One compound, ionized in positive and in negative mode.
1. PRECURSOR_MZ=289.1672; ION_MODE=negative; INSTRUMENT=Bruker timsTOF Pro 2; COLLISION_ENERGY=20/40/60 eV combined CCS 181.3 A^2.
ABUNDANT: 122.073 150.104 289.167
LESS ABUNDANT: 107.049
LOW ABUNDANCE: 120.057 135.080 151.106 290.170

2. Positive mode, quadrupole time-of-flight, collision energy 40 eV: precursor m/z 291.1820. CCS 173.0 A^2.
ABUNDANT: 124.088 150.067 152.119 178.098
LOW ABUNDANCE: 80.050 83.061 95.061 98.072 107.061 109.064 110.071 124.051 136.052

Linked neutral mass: 290.1745 from 289.1672 as [M-H]-; 290.1747 from 291.1820 as [M+H]+
{"formula": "C15H22N4O2", "fragments": "from the [M-H]- precursor, 150.104 C8H12N3-; 122.073 C6H8N3-; 107.049 C7H7O-", "smiles": "n1(C)nc(C2CCC2)cc1NC(=O)NC1CC2CCC1O2"}
